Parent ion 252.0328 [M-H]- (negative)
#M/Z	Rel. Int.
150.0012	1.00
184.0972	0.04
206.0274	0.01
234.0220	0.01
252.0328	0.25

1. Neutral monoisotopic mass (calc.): 253.0409
2. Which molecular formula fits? C11H11NO4S
3. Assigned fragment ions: 150.0012 C7H4NOS-
4. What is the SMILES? CC(O)(Cn1ccc2sccc2c1=O)C(=O)O
5. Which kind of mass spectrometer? Orbitrap ID-X
6. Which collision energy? 20% (normalized)
